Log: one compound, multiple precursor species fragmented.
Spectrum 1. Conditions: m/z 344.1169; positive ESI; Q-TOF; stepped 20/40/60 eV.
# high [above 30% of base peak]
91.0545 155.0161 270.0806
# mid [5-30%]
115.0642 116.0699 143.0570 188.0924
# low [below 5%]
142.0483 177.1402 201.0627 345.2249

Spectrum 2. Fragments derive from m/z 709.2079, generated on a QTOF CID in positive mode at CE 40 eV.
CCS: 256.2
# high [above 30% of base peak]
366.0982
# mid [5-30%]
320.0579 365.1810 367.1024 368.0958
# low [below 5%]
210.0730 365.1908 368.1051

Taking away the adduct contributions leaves 343.1096 from 344.1169 as [M+H]+, 343.1093 from 709.2079 as [2M+Na]+.
Question: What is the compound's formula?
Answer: C15H21NO6S
Question: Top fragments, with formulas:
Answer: from the [2M+Na]+ precursor, 366.0982 C15H21NNaO6S+
Question: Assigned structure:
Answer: CN(C(C(=O)OCC)C(=O)OCC)S(=O)(=O)c1ccc(C)cc1
